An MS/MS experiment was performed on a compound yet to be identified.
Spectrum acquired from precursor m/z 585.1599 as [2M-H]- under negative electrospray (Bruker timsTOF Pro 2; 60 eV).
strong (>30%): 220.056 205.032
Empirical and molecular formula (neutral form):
C13H15N3O3S
Structure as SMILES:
COc1ccc(-c2nnc(SC(C)C(=O)O)n2C)cc1
